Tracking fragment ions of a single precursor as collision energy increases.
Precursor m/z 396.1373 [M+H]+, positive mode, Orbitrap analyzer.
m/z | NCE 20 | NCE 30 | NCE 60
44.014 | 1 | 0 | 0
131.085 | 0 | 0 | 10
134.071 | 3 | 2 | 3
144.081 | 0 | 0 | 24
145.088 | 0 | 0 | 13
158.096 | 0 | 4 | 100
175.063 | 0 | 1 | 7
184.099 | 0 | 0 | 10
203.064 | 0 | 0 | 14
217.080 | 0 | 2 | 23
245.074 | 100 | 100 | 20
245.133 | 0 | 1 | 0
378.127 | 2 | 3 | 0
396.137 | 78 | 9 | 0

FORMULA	C21H21N3O3S
SMILES	Cc1cccc(-n2ccnc2SCC(=O)Nc2ccc3c(c2)OCCO3)c1C
